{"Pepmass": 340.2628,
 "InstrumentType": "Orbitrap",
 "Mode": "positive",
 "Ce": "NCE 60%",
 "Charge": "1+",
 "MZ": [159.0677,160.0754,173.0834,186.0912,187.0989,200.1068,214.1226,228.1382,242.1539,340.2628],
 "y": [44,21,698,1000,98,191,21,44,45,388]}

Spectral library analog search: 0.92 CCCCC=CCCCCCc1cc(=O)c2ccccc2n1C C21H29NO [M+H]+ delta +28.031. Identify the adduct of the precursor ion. [M+H]+. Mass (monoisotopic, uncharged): 339.2562. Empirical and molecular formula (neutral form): C23H33NO. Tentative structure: C(CCCCCC=CCCCC)Cc1cc(=O)c2ccccc2n1C. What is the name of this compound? Evocarpine. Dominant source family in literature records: Rutaceae.
